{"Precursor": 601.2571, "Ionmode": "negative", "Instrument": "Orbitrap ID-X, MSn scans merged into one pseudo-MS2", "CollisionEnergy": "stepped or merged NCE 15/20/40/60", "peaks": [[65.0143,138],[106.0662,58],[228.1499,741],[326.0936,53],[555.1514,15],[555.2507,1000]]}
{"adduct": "[M+HCOO]-", "formula": "C31H33FN6O3", "class": "Azoles / Pyrazoles", "smiles": "Cc1ccc(-n2nc(C(C)(C)C)cc2NC(=O)NCc2cc(F)ccc2Oc2ccc3c(cnn3CCO)c2)cc1", "name": "Pexmetinib"}
